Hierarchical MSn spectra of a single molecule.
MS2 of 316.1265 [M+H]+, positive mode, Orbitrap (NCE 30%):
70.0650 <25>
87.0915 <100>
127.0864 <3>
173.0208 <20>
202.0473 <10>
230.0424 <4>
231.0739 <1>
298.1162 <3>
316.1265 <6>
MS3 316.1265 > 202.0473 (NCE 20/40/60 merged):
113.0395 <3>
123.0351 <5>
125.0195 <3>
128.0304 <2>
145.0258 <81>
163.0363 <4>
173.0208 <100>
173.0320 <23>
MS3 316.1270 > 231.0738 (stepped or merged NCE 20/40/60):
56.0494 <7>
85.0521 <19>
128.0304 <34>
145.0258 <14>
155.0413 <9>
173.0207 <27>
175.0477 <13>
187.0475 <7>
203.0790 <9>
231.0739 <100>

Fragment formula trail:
C14H17F3N3O2+ -(C5H10N2O)-> C9H7F3NO+
C14H17F3N3O2+ -(C4H7NO)-> C10H10F3N2O+
formula: C14H16F3N3O2
smiles: NC1CCN(C(=O)CNC(=O)c2cccc(C(F)(F)F)c2)C1
